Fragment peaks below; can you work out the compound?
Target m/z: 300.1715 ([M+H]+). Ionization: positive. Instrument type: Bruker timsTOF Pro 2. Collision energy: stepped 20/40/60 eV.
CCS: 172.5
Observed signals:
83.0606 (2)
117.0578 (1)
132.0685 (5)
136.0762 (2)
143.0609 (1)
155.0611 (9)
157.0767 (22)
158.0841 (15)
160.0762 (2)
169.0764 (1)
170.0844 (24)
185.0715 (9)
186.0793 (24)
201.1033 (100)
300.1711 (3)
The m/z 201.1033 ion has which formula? C12H13N2O+
Candidate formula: C17H21N3O2
Substructure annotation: amide; methoxy; benzene ring; imidazole
Top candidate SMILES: C=CCCC(=O)NC(c1ccc(OC)cc1)c1nccn1C
